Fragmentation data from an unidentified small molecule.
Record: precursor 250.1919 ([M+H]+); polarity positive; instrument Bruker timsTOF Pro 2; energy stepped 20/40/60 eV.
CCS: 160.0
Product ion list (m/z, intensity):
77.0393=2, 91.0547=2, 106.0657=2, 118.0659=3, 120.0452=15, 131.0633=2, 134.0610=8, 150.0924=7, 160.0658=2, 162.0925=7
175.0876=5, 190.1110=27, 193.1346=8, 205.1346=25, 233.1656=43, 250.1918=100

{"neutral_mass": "249.1841", "fragments": "233.1656 C14H21N2O+; 205.1346 C12H17N2O+; 190.1110 C11H14N2O+; 134.0610 C8H8NO+; 120.0452 C7H6NO+", "formula": "C14H23N3O", "rdbe": "5", "smiles": "COc1ccccc1N1CCN(CCCN)CC1", "name": "3-[4-(2-methoxyphenyl)piperazin-1-yl]propan-1-amine"}
